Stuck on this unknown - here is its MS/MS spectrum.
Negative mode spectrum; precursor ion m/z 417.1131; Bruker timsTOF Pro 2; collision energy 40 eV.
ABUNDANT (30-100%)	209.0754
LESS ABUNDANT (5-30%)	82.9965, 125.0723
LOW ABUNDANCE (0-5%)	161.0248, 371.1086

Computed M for [M+HCOO]-: 417.1131 - 44.9982 = 372.1149
Searched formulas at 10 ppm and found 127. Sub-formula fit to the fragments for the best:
C12H20N8O2S2 -0.4 ppm, 100%
C17H14F2N6O2 +0.7 ppm, 100%
C19H20N2O4S +1.4 ppm, 100%
C20H16N6S -2.2 ppm, 100%
Fragment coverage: C19H20N2O4S equals C20H16N6S. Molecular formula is C19H20N2O4S (+1.4 ppm, RDBE 11).
Fragment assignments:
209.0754 C10H13N2OS-, loss of C10H8O5
161.0248 C9H5O3-, loss of C11H16N2O3S
125.0723 C6H9N2O-, loss of C14H12O5S
82.9965 C4H3S-, loss of C16H18N2O6
Which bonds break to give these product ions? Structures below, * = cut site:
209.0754 *N1CCC(NC(=O)c2ccsc2)CC1
161.0248 *C(=O)Cc1ccc2c(c1)OCO2
82.9965 *c1ccsc1
ID: O=C(NC1CCN(C(=O)Cc2ccc3c(c2)OCO3)CC1)c1ccsc1  FORMULA: C19H20N2O4S
